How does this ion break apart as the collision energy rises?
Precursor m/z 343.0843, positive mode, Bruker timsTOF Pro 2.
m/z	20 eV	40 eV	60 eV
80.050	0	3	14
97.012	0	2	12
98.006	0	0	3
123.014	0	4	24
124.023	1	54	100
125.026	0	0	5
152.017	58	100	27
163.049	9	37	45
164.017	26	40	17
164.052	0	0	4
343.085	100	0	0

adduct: [M+H]+
fragments: 164.017 C8H6NOS+, 163.049 C6H6F3N2+, 152.017 C7H6NOS+
formula: C14H13F3N4OS
smiles: Cn1cc(CNCc2cnc(-c3ccco3)s2)c(C(F)(F)F)n1
